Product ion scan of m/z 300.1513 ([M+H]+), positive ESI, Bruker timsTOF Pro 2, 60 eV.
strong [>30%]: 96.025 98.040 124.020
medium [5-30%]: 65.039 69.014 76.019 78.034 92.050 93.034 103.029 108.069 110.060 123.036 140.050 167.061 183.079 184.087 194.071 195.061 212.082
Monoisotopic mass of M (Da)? 299.1434. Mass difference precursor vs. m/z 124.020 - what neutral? C11H16N2. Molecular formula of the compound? C17H18FN3O. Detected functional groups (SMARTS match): amide, aniline nitrogen, benzene ring, pyridine, aryl fluoride. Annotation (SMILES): O=C(Nc1cccc(NC2CCCC2)c1)c1ccncc1F.
